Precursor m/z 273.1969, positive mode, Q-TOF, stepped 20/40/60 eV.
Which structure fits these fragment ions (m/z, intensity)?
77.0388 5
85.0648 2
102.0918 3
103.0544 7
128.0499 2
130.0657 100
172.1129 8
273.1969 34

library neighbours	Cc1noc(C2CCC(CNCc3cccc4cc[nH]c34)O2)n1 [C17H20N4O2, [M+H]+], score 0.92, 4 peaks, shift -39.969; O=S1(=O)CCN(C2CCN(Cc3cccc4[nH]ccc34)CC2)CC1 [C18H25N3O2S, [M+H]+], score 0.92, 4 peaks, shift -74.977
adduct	[M+H]+
formula	C17H24N2O
fragments	172.1129 C12H14N+, 130.0657 C9H8N+, 77.0388 C6H5+
rdbe	7
groups	secondary amine, benzene ring, indole
smiles	CC(CCc1c[nH]c2ccccc12)NC1CCCOC1
